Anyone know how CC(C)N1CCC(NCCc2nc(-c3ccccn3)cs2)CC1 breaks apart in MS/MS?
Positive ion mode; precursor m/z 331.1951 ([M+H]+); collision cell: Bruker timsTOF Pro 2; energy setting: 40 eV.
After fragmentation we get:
High, over 30%:
177.0483 [C9H9N2S+], 98.0965 [C6H12N+]
Mid, 5 to 30%:
189.0483 [C10H9N2S+], 179.0443, 155.1542 [C9H19N2+], 136.0220 [C7H6NS+], 126.1282 [C8H16N+], 124.1121 [C8H14N+], 84.0805 [C5H10N+]
Low, up to 5%:
72.0801 [C4H10N+]
CCS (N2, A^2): 172.0
